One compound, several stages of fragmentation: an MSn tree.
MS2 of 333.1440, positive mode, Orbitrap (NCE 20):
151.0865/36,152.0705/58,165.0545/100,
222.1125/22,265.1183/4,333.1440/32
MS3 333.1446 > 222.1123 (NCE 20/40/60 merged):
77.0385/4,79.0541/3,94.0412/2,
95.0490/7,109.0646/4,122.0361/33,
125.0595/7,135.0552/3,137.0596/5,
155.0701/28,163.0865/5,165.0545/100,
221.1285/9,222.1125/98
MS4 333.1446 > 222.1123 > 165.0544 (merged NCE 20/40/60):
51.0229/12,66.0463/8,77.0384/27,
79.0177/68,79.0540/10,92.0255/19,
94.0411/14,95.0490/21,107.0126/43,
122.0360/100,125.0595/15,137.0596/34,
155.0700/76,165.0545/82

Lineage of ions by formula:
C17H21N2O5+ -(C5H5NO2)-> C12H16NO3+ -(C3H7N)-> C9H9O3+
1. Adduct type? [M+H]+
2. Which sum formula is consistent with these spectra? C17H20N2O5
3. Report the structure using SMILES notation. COc1cc(OC)cc(C(=O)NCCCNC(=O)c2ccco2)c1
